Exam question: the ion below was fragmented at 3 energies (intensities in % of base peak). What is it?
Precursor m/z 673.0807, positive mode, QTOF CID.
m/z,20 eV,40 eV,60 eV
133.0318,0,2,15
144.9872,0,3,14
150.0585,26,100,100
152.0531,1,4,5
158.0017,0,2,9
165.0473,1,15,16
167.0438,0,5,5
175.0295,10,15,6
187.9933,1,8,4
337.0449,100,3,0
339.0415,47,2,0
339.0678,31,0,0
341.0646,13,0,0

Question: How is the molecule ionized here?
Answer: [2M+H]+
Question: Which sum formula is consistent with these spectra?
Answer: C12H17ClN2O3S2
Question: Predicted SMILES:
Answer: O=C(NCCc1ccc(Cl)s1)NC1CCCS(=O)(=O)C1
